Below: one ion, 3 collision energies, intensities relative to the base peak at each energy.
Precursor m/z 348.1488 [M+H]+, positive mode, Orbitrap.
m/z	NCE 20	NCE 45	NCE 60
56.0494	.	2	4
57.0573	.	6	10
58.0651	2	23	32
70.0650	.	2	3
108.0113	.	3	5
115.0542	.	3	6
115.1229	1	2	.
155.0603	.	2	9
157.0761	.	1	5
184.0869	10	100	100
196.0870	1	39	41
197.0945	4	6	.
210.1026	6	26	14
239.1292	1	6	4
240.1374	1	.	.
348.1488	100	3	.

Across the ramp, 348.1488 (C16H22N5O2S+) is the base peak at the low end and 184.0869 (C11H10N3+) at the high end.
fragments: 210.1026 C13H12N3+, 196.0870 C12H10N3+, 184.0869 C11H10N3+, 58.0651 C3H8N+, 57.0573 C3H7N+
formula: C16H21N5O2S
smiles: CN(C)S(=O)(=O)N(C)C1CN(c2ccc(-c3ccccc3)nn2)C1
